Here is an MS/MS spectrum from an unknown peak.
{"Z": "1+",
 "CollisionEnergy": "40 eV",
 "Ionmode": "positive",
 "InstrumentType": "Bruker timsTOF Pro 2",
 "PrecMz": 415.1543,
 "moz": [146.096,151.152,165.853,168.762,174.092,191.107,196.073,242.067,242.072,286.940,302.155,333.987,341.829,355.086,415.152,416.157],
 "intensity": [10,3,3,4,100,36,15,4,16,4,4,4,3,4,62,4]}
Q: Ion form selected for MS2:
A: [M+Na]+
Q: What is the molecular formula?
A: C22H21FN4O2
Q: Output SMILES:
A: Cc1cc(C(=O)NC(C)c2ccc3c(c2)CCC(=O)N3)nn1-c1ccc(F)cc1
